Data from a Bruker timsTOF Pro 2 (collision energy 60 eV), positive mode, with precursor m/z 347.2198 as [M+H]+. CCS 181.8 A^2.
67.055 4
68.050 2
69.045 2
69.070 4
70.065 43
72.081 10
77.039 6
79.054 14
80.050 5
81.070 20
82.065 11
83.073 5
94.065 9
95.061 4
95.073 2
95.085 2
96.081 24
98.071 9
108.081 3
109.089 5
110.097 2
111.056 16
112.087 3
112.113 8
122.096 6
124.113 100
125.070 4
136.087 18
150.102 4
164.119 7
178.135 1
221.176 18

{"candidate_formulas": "C12H29F3N6S (-0.4 ppm), C17H26N6O2 (+2.3 ppm), C16H30N2O6 (+6.2 ppm); 28 CHNOPSFCl formulas within 10 ppm", "formula": "C17H26N6O2", "rdbe": "8", "groups": "amide; tertiary amine; piperidine", "name": "2-{3-[(3,5-dimethyl-1H-1,2,4-triazol-1-yl)methyl]piperidin-1-yl}-N-(5-methyl-1,2-oxazol-3-yl)propanamide", "smiles": "Cc1nc(C)n(CC2CCCN(C(C)C(=O)Nc3cc(C)on3)C2)n1"}
